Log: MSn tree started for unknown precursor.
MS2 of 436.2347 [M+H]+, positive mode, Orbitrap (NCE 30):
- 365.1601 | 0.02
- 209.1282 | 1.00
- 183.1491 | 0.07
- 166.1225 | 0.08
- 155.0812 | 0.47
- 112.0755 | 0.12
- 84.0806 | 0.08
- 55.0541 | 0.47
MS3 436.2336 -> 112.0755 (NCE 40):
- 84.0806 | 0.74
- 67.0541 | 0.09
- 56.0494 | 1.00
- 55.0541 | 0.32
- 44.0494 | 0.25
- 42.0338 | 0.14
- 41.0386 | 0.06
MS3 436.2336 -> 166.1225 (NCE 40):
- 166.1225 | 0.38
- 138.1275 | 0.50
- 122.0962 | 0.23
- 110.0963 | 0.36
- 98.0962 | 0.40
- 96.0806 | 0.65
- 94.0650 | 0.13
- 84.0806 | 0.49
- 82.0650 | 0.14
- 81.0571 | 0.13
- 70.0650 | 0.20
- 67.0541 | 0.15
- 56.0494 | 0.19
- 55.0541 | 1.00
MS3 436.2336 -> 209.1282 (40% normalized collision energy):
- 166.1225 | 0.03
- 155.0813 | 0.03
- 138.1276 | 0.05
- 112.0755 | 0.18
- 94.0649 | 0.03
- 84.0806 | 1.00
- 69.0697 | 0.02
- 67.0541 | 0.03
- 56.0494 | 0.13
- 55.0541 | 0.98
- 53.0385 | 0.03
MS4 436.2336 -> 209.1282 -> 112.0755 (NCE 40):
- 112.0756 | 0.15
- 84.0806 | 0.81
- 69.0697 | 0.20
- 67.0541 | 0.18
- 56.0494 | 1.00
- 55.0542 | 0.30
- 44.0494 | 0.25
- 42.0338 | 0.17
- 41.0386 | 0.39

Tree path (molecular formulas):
C24H30N5O3+ -(C18H20N4O2)-> C6H10NO+
C24H30N5O3+ -(C14H14N4O2)-> C10H16NO+
C24H30N5O3+ -(C13H13N3O)-> C11H17N2O2+ -(C5H7NO)-> C6H10NO+
- Provide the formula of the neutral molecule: C24H29N5O3
- What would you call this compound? N3-(CYCLOPROPYLMETHYL)-N1-{4-[(PHENYLCARBAMOYL)AMINO]PHENYL}PIPERIDINE-1,3-DICARBOXAMIDE
- Which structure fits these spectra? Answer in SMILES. O=C(Nc1ccccc1)Nc1ccc(NC(=O)N2CCCC(C(=O)NCC3CC3)C2)cc1
